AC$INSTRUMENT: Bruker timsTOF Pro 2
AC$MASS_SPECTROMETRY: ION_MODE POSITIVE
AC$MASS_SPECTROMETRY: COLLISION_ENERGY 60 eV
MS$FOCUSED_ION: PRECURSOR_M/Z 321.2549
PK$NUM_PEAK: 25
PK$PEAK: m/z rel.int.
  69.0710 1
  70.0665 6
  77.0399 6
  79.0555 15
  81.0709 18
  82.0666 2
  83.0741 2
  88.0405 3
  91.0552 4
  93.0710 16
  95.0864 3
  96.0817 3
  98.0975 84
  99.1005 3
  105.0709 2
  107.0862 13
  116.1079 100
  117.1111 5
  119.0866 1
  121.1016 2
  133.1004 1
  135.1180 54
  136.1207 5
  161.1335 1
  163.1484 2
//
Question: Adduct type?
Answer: [M+H]+
Question: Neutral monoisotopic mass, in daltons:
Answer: 320.2464
Question: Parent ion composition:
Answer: C19H33N2O2+
Question: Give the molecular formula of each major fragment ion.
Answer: 135.1180 C10H15+; 116.1079 C6H14NO+; 98.0975 C6H12N+; 93.0710 C7H9+; 81.0709 C6H9+
Question: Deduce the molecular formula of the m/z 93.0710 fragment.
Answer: C7H9+
Question: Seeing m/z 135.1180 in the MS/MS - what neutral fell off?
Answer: C9H18N2O2
Question: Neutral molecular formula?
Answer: C19H32N2O2
Question: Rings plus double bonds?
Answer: 5
Question: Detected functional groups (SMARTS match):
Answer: alcohol; urea; piperidine
Question: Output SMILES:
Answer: O=C(NCCC12CC3CC(CC(C3)C1)C2)N1CCCC(CO)C1
